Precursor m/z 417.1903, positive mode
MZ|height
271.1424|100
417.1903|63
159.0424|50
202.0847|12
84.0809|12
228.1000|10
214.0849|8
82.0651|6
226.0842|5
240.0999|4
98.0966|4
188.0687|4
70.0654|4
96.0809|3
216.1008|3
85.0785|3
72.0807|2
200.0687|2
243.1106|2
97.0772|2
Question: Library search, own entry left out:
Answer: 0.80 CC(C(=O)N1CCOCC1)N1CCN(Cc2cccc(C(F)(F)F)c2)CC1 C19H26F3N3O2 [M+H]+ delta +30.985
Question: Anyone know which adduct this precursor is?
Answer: [M+H]+
Question: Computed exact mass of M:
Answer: 416.1824
Question: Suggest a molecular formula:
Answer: C22H23F3N4O
Question: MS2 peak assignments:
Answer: 271.1424 C14H18F3N2+; 202.0847 C10H11F3N+; 159.0424 C8H6F3+
Question: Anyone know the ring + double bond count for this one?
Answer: 12
Question: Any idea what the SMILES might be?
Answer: FC(F)(F)c1ccc(CN2CCCN(Cc3nc(-c4ccccc4)no3)CC2)cc1
Question: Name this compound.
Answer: 1-[(3-phenyl-1,2,4-oxadiazol-5-yl)methyl]-4-{[4-(trifluoromethyl)phenyl]methyl}-1,4-diazepane
Question: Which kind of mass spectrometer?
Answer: Bruker timsTOF Pro 2
Question: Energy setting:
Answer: stepped 20/40/60 eV
Question: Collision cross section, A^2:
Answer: 194.0
